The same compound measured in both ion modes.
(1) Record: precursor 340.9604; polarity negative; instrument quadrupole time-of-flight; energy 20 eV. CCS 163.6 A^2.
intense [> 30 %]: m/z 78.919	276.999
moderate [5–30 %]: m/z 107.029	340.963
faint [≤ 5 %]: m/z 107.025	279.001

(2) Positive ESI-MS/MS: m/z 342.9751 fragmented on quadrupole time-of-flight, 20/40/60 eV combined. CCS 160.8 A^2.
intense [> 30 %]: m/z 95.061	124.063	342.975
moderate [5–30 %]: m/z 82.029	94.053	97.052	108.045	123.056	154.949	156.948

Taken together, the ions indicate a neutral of 341.9677 from 340.9604 as [M-H]-, 341.9678 from 342.9751 as [M+H]+.
Q: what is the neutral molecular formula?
C12H11BrN2O3S
Peak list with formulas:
from the [M-H]- precursor, 107.025 C5H3N2O-; 78.919 Br-
Annotation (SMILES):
COc1ccnc(NS(=O)(=O)c2ccccc2Br)c1
